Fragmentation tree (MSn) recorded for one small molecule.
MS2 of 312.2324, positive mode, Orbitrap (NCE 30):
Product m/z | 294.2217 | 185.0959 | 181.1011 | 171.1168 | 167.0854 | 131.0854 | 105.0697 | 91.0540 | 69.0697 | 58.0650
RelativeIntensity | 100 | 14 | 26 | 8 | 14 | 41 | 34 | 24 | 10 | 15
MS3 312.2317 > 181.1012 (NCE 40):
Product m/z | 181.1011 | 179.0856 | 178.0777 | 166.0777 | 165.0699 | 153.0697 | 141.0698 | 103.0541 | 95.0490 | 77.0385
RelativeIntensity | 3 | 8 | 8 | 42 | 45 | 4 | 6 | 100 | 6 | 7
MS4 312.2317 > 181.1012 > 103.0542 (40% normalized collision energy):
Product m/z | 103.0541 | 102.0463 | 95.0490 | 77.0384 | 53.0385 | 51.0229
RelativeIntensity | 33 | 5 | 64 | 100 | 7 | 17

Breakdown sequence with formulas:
C21H30NO+ -(C7H17NO)-> C14H13+ -(C6H6)-> C8H7+
Fragmented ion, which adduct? [M+H]+. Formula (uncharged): C21H29NO. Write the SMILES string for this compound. CN(C)CCCC(C)(O)C(Cc1ccccc1)c1ccccc1.
